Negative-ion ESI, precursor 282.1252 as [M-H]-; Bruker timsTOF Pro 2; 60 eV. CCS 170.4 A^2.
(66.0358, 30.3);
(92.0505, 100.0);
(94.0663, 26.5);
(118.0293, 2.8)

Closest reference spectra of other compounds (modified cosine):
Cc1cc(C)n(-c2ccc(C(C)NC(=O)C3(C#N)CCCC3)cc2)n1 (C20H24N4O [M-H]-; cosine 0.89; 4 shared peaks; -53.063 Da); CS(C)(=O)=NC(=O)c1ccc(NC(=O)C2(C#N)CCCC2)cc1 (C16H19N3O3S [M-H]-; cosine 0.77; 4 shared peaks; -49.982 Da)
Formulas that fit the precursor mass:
C16H17N3O2 (+1.4 ppm), C11H20F3N3S (-1.9 ppm), C14H22NO3P (-4.4 ppm), C12H23ClFNO3 (-9.1 ppm), C9H22N3O5P (+9.8 ppm); 21 CHNOPSFCl formulas within 10 ppm
Chemical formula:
C16H17N3O2
What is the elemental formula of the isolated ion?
C16H16N3O2-
Propose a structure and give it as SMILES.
CN1Cc2c(NC(=O)C3(C#N)CCCC3)cccc2C1=O
